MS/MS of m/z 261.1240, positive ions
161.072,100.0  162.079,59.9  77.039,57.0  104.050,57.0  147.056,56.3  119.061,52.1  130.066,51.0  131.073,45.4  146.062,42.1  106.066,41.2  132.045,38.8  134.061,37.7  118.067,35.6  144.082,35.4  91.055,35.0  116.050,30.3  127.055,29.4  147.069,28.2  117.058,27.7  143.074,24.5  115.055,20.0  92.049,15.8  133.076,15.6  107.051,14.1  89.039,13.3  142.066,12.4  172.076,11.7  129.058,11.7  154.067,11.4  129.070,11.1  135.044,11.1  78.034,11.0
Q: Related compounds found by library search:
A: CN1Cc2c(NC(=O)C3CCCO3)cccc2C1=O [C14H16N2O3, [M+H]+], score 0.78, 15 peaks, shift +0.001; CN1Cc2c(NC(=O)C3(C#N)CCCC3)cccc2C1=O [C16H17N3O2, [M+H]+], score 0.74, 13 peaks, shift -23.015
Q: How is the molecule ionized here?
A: [M+H]+
Q: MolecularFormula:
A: C14H16N2O3
Q: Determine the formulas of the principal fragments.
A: 162.079 C9H10N2O+, 161.072 C9H9N2O+, 77.039 C6H5+
Q: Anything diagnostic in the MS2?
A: 77.039 = phenyl
Q: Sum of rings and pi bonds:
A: 8
Q: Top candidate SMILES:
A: CN1Cc2c(NC(=O)C3(C)COC3)cccc2C1=O
Q: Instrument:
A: Bruker timsTOF Pro 2
Q: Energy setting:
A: 60 eV
Q: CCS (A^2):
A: 161.9
